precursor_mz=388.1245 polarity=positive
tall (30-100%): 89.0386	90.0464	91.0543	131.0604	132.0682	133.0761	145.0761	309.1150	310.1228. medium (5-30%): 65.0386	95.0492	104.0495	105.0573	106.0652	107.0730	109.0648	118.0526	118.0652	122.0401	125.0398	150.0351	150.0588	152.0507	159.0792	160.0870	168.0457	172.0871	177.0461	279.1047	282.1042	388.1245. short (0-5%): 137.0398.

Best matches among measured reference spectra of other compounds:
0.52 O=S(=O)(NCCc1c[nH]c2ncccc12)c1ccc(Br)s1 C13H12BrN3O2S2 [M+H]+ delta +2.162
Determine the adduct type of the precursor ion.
[M+H]+
Candidate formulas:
C20H22ClN3OS (0.0 ppm), C13H22FNO11 (-1.2 ppm), C18H18FN5O2S (+1.8 ppm), C22H23Cl2NO (+4.0 ppm); 64 CHNOPSFCl formulas within 5 ppm
What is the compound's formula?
C18H18FN5O2S
Detected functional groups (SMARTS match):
methoxy; aniline nitrogen; benzene ring; aryl fluoride
Structure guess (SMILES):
c1c(CS(C)(=N)=O)cccc1Nc1ncnc(-c2ccc(F)cc2OC)n1
What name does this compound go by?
Atuveciclib
Instrument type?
Orbitrap ID-X, MSn scans merged into one pseudo-MS2
Collision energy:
stepped or merged NCE 20/30/40/60
